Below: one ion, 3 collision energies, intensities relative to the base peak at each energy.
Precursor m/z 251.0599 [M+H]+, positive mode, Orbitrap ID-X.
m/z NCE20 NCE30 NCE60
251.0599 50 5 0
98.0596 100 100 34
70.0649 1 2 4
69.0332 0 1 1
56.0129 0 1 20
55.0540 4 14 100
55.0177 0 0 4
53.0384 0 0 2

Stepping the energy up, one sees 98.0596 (C5H8NO+) lose its lead to 55.0540 (C4H7+).
fragments	98.0596 C5H8NO+; 56.0129 C2H2NO+; 55.0540 C4H7+
formula	C10H10N4O2S
smiles	O=C(c1nnc(-c2cscn2)o1)N1CCCC1
